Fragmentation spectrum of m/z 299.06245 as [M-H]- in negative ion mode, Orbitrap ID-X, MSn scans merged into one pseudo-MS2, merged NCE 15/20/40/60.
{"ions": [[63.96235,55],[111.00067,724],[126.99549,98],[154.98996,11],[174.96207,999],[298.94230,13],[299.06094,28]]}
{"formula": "C13H17ClN2O2S", "precursor_ion": "C13H16ClN2O2S-", "name": "4-chloro-N'-cycloheptylidenebenzenesulfonohydrazide", "smiles": "O=S(=O)(NN=C1CCCCCC1)c1ccc(Cl)cc1"}
